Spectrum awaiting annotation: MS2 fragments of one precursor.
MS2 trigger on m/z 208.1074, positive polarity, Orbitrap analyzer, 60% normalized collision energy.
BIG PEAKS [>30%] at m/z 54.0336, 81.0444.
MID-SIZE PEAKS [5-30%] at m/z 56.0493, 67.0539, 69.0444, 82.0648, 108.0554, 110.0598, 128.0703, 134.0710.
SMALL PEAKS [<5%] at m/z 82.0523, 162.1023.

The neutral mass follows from [M+H]+ as 208.1074 - 1.0073 = 207.1001 Da.
Even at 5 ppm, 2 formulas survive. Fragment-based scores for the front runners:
C5H14ClN7 +1.0 ppm, 42%
C10H13N3O2 -3.2 ppm, 100%
Under C10H13N3O2, m/z 110.0598 reads as C6H8NO+; under C5H14ClN7 it has no valid formula.
Formula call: C10H13N3O2 | -3.2 ppm | RDBE 6
Main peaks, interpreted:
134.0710 C7H8N3+, loss of C3H6O2 (methyl acetate or propionic acid)
128.0703 C6H10NO2+, loss of C4H4N2
110.0598 C6H8NO+, loss of C4H6N2O
82.0648 C5H8N+, loss of C5H6N2O2
81.0444 C4H5N2+, loss of C6H9NO2
56.0493 C3H6N+, loss of C7H8N2O2
54.0336 C3H4N+, loss of C7H10N2O2
Which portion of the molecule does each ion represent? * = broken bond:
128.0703 *N1CCCC(C(=O)O)C1
110.0598 *C(=O)C1CCCN(*)C1
82.0648 *C1CCCN(*)C1
81.0444 *c1cnccn1
Structure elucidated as O=C(O)C1CCCN(c2cnccn2)C1; its formula is C10H13N3O2.
